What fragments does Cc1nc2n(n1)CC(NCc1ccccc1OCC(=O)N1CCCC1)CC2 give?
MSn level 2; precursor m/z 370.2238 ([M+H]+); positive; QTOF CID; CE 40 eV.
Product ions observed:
121.066 100
190.124 54
112.077 32
84.082 26
91.055 24
218.119 20
93.071 8
70.067 4
82.067 3
Ion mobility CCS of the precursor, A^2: 184.8
